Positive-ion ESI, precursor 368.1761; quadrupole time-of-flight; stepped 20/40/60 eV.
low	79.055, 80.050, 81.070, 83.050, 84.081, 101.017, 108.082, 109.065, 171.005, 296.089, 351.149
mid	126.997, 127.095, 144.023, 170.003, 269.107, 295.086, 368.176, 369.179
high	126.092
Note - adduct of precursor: [M+H]+. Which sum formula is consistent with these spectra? C16H25N5O3S. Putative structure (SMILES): C(=O)(NCC(C)C)N1CCCC(CC(=O)Nc2ncc(C(N)=O)s2)C1.
